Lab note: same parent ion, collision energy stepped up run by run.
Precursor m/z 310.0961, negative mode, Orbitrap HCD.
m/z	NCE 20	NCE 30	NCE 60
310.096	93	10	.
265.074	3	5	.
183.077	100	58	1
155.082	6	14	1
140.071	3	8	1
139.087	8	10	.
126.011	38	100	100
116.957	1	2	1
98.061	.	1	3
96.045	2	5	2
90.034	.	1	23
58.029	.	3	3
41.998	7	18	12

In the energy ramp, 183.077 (C8H11N2O3-) starts as the base peak and 126.011 (C6H5ClN-) ends as it.
1. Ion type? [M-H]-
2. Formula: C14H18ClN3O3
3. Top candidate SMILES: NC(=O)C1(O)CCCN(CC(=O)Nc2ccccc2Cl)C1
